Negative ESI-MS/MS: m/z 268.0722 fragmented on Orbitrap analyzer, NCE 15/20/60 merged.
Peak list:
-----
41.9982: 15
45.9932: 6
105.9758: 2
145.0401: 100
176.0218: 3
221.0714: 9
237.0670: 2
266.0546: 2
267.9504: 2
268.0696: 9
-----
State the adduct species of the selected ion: [M-H]-
Calculate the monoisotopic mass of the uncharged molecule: 269.0800
State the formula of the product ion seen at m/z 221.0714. C14H9N2O-
Do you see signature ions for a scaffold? 41.9982 = cyanate
Which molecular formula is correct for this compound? C14H11N3O3
Note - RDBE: 11
Molecular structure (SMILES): O=C1NC(c2ccc([N+](=O)[O-])cc2)Nc2ccccc21
